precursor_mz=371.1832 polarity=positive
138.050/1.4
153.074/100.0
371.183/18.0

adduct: [M+H]+
candidate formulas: C18H30N2O2S2 (+2.8 ppm), C13H23ClN10O (+3.9 ppm), C15H23F5N4O (-8.9 ppm); 70 CHNOPSFCl formulas within 10 ppm
formula: C18H30N2O2S2
fragments: 153.074 C9H13S+
smiles: CC(C)(C)c1ccc(CN2CCC(N3CCS(=O)(=O)CC3)CC2)s1
instrument: Bruker timsTOF Pro 2
collision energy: 20 eV
ccs: 188.0
